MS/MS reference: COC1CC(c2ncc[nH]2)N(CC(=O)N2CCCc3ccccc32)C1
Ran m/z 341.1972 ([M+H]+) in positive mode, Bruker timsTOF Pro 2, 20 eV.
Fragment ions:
m/z|Intensität (%)|Zuordnung
341.198|64|C19H25N4O2+
273.160|100|C16H21N2O2+
241.134|18|C15H17N2O+
208.109|13|C10H14N3O2+
180.114|37|C9H14N3O+
80.049|2|C5H6N+
CCS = 182.2
